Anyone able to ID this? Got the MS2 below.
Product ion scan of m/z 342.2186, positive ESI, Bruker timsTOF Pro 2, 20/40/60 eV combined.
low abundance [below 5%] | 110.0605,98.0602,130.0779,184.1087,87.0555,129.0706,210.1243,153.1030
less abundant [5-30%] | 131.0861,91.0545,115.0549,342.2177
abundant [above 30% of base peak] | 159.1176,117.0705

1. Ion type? [M+H]+
2. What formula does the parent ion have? C20H28N3O2+
3. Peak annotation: 159.1176 C12H15+, 131.0861 C10H11+, 130.0779 C10H10+, 117.0705 C9H9+, 115.0549 C9H7+, 110.0605 C6H8NO+, 98.0602 C5H8NO+, 91.0545 C7H7+
4. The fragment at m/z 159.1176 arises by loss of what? C8H13N3O2
5. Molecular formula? C20H27N3O2
6. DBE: 9
7. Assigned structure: Cc1noc(C)c1CN(C)C(=O)NC(C)c1ccc2c(c1)CCCC2
